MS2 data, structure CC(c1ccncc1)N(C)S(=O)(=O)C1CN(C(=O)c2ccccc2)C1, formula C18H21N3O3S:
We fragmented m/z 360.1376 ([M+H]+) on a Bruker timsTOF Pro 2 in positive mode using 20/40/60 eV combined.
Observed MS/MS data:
INTENSE, 30-100% | 105.035 / 135.093 / 360.138
MODERATE, 5-30% | 77.040 / 80.051 / 106.066 / 121.077 / 226.054 / 255.081
FAINT, 0-5% | 94.066
